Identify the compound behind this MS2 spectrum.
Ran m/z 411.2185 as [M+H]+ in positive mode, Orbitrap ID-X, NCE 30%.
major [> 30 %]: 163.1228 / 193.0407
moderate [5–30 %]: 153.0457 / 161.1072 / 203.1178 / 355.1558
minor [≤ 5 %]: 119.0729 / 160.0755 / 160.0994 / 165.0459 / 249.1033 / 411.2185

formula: C23H27FN4O2
smiles: O=c1c2ccc(F)cc2n(CC(=O)N2CCN(c3ccccc3)CC2)n1C(C)(C)C
name: 2-TERT-BUTYL-6-FLUORO-1-[2-OXO-2-(4-PHENYLPIPERAZIN-1-YL)ETHYL]-2,3-DIHYDRO-1H-INDAZOL-3-ONE
